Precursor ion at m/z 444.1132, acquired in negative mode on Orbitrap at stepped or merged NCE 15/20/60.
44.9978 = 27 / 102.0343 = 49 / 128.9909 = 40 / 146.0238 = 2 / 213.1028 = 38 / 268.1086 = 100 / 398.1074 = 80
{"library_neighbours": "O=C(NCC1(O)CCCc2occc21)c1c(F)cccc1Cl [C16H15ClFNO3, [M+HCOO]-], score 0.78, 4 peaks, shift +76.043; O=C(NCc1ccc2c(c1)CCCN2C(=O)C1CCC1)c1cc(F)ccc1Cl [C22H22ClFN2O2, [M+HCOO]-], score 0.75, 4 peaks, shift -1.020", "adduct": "[M+HCOO]-", "formula": "C21H19ClFN3O2", "smiles": "O=C(NCc1nn(C2CCCC2)c(=O)c2ccccc12)c1c(F)cccc1Cl"}
